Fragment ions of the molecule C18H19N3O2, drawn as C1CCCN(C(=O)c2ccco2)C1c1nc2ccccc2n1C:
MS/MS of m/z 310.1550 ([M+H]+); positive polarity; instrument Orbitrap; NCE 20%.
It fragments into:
   Product m/z        rel_int
=============================
       95.0129           0.03
      133.0760           0.04
      164.0708           0.06
      178.0863           0.05
      227.0817           0.11
      241.0973           0.10
      310.1552           1.00
